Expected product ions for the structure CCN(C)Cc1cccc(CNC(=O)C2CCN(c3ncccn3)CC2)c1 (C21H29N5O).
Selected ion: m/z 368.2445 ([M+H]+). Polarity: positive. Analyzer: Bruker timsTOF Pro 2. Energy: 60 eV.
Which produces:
peak_mz | I
77.0390 | 16
79.0293 | 9
79.0546 | 16
103.0546 | 13
104.0620 | 6
105.0703 | 91
108.0559 | 20
133.0760 | 7
134.0718 | 19
158.0714 | 8
160.0875 | 100
162.1025 | 11
CCS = 184.8
